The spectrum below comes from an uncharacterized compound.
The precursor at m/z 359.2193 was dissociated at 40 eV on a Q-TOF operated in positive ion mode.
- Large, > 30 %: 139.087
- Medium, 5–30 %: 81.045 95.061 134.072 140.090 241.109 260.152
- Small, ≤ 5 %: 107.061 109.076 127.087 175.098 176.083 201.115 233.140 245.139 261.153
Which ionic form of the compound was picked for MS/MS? [M+H]+. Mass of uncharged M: 358.2117. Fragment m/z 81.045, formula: C4H5N2+. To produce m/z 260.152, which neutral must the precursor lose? C5H9NO. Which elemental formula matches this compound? C18H26N6O2. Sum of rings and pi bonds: 9. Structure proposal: COCCn1cc(CNC2CC(=O)N(C3CC3)C2c2ccnn2C)cn1.
